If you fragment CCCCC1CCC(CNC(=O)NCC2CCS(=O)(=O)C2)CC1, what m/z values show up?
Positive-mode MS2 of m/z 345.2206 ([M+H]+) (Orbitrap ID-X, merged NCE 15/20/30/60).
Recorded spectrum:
55.054   0.04 (C4H7+)
67.054   0.03 (C5H7+)
69.070   0.11 (C5H9+)
133.032   0.58 (C5H9O2S+)
150.058   1.00 (C5H12NO2S+)
345.221   0.09 (C17H33N2O3S+)
